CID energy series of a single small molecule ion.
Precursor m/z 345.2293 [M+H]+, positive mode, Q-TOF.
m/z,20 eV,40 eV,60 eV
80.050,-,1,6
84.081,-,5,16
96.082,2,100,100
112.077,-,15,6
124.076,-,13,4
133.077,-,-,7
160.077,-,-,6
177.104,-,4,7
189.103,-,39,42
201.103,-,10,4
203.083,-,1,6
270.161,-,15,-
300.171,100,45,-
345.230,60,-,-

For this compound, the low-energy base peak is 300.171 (C17H22N3O2+) and the high-energy base peak is 96.082 (C6H10N+).
{"fragments": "300.171 C17H22N3O2+; 270.161 C16H20N3O+; 189.103 C11H13N2O+; 124.076 C7H10NO+; 112.077 C6H10NO+; 96.082 C6H10N+; 84.081 C5H10N+", "formula": "C19H28N4O2", "smiles": "CN(C)C1CCCN(CC(=O)Nc2cccc(N3CCCC3=O)c2)C1"}
